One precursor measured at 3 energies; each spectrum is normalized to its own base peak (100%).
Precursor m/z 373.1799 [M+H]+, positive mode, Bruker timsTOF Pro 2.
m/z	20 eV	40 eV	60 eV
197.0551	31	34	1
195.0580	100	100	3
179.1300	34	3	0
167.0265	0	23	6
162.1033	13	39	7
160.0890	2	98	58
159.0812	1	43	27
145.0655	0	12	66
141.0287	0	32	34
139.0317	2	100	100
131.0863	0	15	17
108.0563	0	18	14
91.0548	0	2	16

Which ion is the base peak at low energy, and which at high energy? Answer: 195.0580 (C11H12ClO+) and 139.0317 (C8H8Cl+), respectively.
Fragments	195.0580 C11H12ClO+, 179.1300 C9H15N4+, 167.0265 C9H8ClO+, 162.1033 C9H12N3+, 159.0812 C11H11O+, 145.0655 C10H9O+, 139.0317 C8H8Cl+, 131.0863 C10H11+
Formula	C20H25ClN4O
Smiles	Cc1cc(Cl)cc2c1OCCCC2NC1CCN(c2ncccn2)CC1
Name	N-(7-chloro-9-methyl-2,3,4,5-tetrahydro-1-benzoxepin-5-yl)-1-(pyrimidin-2-yl)piperidin-4-amine
